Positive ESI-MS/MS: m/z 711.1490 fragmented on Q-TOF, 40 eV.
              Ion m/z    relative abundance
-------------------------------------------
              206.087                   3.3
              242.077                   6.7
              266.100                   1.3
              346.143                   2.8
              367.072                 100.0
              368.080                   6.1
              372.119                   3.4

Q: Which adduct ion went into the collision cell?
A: [2M+Na]+
Q: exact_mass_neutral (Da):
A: 344.0806
Q: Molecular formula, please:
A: C15H15F3N2O2S
